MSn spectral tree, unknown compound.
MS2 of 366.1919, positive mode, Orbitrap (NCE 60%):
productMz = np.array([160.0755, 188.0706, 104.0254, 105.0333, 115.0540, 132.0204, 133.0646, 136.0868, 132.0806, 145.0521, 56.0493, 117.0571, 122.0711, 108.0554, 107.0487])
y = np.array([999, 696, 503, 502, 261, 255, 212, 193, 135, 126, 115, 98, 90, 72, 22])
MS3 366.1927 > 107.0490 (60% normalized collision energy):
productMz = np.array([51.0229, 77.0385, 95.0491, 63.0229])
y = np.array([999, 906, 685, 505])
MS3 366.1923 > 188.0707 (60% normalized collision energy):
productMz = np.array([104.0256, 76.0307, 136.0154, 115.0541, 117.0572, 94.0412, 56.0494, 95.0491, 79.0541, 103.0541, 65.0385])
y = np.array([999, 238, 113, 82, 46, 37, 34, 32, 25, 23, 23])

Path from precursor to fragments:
C20H24N5O2+ -(C13H17N5O)-> C7H7O+
C20H24N5O2+ -(C9H14N4)-> C11H10NO2+
Q: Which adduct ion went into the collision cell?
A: [M+H]+
Q: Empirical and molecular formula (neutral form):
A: C20H23N5O2
Q: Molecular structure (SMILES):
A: O=C(NC1CC1)c1ccc(C(=O)N2CCCN(c3cccnn3)CC2)cc1
Q: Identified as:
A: N-cyclopropyl-4-[4-(pyridazin-3-yl)-1,4-diazepane-1-carbonyl]benzamide
